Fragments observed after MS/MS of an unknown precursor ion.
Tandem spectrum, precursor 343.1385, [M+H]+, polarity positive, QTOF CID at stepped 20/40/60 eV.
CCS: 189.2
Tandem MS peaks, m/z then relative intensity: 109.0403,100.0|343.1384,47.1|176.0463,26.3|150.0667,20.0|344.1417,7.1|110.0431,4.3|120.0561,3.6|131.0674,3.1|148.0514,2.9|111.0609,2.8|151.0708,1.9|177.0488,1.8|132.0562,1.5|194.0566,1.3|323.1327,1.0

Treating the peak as [M+H]+ leaves a neutral of 343.1385 - 1.0073 = 342.1312 Da.
Even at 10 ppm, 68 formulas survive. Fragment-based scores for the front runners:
C10H15FN10O3 -0.1 ppm, 96%
C8H17F3N10S +0.5 ppm, 95%
C15H17F3N4O2 +2.5 ppm, 95%
C15H20F2N4OS -4.0 ppm, 96%
The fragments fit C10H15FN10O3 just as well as C15H17F3N4O2, but the true formula is C15H17F3N4O2 (+2.5 ppm, RDBE 8).
Assign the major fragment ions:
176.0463 C8H6N3O2+, loss of C7H12F3N
150.0667 C7H8N3O+, loss of C8H10F3NO
131.0674 C7H9F2+, loss of C8H9FN4O2
120.0561 C6H6N3+, loss of C9H12F3NO2
Fragment-to-structure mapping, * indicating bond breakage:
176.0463 *C(=O)c1cc(-c2ccn(C)n2)on1
150.0667 *c1cc(-c2ccn(C)n2)on1
The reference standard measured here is N-(1-cyclopentyl-2,2,2-trifluoroethyl)-5-(1-methyl-1H-pyrazol-3-yl)-1,2-oxazole-3-carboxamide, C15H17F3N4O2, Cn1ccc(-c2cc(C(=O)NC(C3CCCC3)C(F)(F)F)no2)n1.
